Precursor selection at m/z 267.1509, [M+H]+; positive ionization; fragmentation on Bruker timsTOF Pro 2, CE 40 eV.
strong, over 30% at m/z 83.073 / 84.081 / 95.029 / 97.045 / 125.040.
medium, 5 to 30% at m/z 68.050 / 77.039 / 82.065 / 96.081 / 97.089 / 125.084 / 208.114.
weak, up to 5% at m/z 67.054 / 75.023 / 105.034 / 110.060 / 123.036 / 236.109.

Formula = C14H19FN2O2
Groups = amide; secondary amine; benzene ring; piperidine; aryl fluoride
Smiles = CNC1CCCN(C(=O)COc2cccc(F)c2)C1
Name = 2-(3-fluorophenoxy)-1-[3-(methylamino)piperidin-1-yl]ethan-1-one
